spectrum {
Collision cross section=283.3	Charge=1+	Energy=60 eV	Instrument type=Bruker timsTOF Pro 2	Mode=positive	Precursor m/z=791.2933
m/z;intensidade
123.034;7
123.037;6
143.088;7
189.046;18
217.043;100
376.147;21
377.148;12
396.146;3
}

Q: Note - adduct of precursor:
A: [2M+H]+
Q: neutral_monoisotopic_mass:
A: 395.1445
Q: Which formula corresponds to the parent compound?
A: C22H19F2N3O2
Q: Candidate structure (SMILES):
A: Cc1ccccc1C1(F)CCN(C(=O)c2ccc(=O)n(-c3ccc(F)cc3)n2)C1
Q: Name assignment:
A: 6-[3-fluoro-3-(2-methylphenyl)pyrrolidine-1-carbonyl]-2-(4-fluorophenyl)-2,3-dihydropyridazin-3-one
